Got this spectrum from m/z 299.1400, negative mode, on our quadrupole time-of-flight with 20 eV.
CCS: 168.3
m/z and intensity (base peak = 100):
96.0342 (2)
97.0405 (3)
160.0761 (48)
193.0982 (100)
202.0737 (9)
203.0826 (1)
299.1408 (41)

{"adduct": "[M-H]-", "formula": "C17H20N2O3", "groups": "alcohol; urea; benzene ring; furan", "smiles": "CC(NC(=O)NC1C=CC(CO)C1)c1cc2ccccc2o1"}
